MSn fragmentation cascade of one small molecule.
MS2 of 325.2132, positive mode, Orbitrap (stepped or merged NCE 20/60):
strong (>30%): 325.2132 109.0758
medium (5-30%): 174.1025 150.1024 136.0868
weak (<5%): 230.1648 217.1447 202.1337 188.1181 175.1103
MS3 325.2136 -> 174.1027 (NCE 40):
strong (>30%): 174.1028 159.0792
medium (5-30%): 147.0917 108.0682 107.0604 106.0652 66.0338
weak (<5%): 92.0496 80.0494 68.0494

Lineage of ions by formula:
C18H25N6+ -(C8H13N3)-> C10H12N3+
Which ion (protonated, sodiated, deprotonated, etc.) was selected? [M+H]+. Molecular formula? C18H24N6. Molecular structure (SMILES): C12CN(c3cc(CC)ncn3)CC1CN(c1ncnc(C)c1C)C2.
